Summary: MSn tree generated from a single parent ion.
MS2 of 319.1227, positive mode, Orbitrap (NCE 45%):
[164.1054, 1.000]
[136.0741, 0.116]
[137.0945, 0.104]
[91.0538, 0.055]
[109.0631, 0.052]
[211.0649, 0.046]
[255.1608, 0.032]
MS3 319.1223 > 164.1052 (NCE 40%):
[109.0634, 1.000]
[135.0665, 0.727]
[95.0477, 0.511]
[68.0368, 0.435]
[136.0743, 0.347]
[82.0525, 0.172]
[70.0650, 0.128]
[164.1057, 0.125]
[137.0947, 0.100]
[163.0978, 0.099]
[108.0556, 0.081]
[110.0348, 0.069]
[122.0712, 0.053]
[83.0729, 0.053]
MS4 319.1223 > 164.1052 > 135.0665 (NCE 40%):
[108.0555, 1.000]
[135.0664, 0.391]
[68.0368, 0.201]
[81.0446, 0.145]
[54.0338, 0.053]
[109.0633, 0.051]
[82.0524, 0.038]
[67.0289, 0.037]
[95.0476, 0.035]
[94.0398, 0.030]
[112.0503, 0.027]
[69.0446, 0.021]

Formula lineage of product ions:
C15H19N4O2S+ -(C7H7O2S)-> C8H12N4+ -(C2H5)-> C6H7N4+
Q: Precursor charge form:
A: [M+H]+
Q: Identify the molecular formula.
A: C15H18N4O2S
Q: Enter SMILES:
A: O=S(=O)(Cc1ccccc1)Nc1cnc(N2CCCC2)nc1
